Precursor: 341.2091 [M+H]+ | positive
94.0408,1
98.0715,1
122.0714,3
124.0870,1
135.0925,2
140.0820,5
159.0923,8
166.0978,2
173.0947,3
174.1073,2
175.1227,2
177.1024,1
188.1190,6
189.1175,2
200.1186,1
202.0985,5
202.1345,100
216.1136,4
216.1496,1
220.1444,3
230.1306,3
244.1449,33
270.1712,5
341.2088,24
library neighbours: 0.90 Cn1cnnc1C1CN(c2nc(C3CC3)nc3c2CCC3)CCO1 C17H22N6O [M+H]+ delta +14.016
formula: C18H24N6O
precursor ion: C18H25N6O+
fragments: 244.1449 C14H18N3O+; 202.1345 C12H16N3+; 188.1190 C11H14N3+; 159.0923 C10H11N2+; 140.0820 C6H10N3O+
smiles: CCn1cnnc1C1CN(c2nc(C3CC3)nc3c2CCC3)CCO1
instrument: Bruker timsTOF Pro 2
collision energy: 40 eV
ccs: 178.9
